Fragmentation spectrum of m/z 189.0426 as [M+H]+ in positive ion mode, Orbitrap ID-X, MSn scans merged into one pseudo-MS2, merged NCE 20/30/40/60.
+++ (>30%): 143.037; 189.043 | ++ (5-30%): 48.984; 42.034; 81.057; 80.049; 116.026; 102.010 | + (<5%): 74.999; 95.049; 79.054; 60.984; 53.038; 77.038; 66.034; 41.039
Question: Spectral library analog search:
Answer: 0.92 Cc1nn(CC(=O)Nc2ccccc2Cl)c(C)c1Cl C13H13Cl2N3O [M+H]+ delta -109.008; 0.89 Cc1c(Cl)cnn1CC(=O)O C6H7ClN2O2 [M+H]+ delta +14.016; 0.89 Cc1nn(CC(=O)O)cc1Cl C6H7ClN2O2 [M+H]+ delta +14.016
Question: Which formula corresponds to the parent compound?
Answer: C7H9ClN2O2
Question: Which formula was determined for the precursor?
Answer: C7H10ClN2O2+
Question: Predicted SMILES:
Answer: Cc1nn(CC(=O)O)c(C)c1Cl
